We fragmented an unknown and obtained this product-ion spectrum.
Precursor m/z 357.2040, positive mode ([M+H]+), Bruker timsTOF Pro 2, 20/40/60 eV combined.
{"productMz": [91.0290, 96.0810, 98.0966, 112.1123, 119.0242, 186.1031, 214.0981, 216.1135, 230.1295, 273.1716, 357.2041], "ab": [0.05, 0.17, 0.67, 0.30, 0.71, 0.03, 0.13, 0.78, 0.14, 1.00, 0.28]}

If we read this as [M+H]+, the neutral should be 357.2040 - 1.0073 = 356.1967 Da.
Elemental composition C18H24N6O2 (+1.8 ppm, RDBE 10), picked from 49 formulas within 10 ppm.
Fragment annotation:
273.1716 C15H21N4O+, loss of C3H4N2O
230.1295 C13H16N3O+, loss of C5H9N3O
216.1135 C12H14N3O+, loss of C6H11N3O
214.0981 C12H12N3O+, loss of C6H13N3O
119.0242 C6H3N2O+, loss of C12H22N4O
112.1123 C7H14N+, loss of C11H11N5O2
98.0966 C6H12N+, loss of C12H13N5O2
96.0810 C6H10N+, loss of C12H15N5O2
91.0290 C5H3N2+, loss of C13H22N4O2
Structural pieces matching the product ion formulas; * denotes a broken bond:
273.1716 *CN(CC)C1CCCN(C(=O)c2c[nH]c(C#N)c2)CC1
230.1295 *c1cc(C(=O)N2CCCC(N(*)CC)CC2)c[nH]1
216.1135 *C1CCCN(C(=O)c2c[nH]c(C#N)c2)CC1
214.0981 *C1CCCN(C(=O)c2c[nH]c(C#N)c2)CC1
Verdict: c1(C(=O)N2CCCC(N(CC)Cc3noc(C)n3)CC2)c[nH]c(C#N)c1 (formula C18H24N6O2).
Stereochemistry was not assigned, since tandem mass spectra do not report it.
